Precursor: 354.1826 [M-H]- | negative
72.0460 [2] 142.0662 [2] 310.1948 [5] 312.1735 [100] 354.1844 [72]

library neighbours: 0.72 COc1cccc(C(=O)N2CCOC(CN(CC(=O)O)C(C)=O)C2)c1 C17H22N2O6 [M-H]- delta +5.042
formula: C20H25N3O3
fragments: 312.1735 C18H22N3O2-; 310.1948 C19H24N3O-
smiles: CC(=O)N(CC(=O)O)C1CCCN(Cc2cccc3cccnc23)CC1
instrument: Bruker timsTOF Pro 2
collision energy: 20/40/60 eV combined
ccs: 189.6
